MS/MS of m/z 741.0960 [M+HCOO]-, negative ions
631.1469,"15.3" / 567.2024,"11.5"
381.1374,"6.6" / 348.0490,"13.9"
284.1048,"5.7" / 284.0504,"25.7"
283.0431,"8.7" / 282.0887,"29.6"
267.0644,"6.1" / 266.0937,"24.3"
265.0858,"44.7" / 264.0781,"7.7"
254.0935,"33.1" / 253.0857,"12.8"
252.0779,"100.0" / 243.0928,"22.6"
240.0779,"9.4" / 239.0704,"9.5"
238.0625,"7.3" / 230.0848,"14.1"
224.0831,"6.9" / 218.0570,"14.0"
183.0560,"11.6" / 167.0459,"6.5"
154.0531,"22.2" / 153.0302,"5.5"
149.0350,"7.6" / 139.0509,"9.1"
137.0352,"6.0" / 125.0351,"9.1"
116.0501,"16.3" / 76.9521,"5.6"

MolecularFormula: C30H28N6O6S4
Which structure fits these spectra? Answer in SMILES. CN1C(=O)C23CC4(C56CC78SSC(CO)(C(=O)N7C5Nc5ccccc56)N(C)C8=O)c5ccccc5NC4N2C(=O)C1(CO)SS3
Record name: Chaetocin
Instrument: Orbitrap ID-X
Collision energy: merged NCE 15/20/60
